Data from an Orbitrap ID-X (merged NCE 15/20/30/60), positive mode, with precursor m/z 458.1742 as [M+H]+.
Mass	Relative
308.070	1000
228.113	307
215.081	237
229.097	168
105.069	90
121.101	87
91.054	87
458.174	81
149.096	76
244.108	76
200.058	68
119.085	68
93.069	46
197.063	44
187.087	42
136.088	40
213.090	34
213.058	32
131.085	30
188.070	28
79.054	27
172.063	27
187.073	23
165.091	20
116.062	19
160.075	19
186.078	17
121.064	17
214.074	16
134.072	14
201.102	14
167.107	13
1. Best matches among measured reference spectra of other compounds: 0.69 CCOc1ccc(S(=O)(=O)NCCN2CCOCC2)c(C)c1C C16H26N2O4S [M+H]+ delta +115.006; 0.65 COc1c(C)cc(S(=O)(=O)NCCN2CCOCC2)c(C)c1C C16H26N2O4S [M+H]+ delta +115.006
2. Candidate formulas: C23H27N3O5S (-0.5 ppm), C16H27N9O3S2 (-2.0 ppm), C16H31ClF3NO8 (-4.6 ppm), C21H26F3N3O3S (+4.9 ppm); 115 CHNOPSFCl formulas within 5 ppm
3. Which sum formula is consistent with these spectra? C23H27N3O5S
4. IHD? 12
5. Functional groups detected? methoxy; sulfonamide; benzene ring
6. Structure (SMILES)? COc1ccc(-c2ccc(=O)n(CCNS(=O)(=O)c3cc(C)c(OC)c(C)c3C)n2)cc1
